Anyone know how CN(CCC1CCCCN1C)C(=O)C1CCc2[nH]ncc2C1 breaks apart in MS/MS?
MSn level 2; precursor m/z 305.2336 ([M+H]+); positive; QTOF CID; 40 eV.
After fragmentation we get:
s [> 30 %]: 121.077 [C7H9N2+] 126.129 [C8H16N+]
m [5–30 %]: 94.066 [C6H8N+] 98.097 [C6H12N+] 149.072 [C8H9N2O+] 305.234 [C17H29N4O+]
w [≤ 5 %]: 84.082 [C5H10N+] 157.170 [C9H21N2+]
